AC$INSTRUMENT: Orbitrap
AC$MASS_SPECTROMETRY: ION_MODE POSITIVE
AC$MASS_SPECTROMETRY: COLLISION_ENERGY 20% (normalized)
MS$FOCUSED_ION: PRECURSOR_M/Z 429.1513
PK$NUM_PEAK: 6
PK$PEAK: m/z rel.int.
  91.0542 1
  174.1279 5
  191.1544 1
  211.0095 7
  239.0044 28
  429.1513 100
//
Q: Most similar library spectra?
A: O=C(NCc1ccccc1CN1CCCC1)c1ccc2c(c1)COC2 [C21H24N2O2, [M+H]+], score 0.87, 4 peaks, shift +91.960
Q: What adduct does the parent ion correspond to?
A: [M+H]+
Q: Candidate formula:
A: C22H25ClN4OS
Q: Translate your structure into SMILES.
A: CN(CC(=O)NC1CCN(Cc2ccccc2)CC1)c1nc2c(Cl)cccc2s1
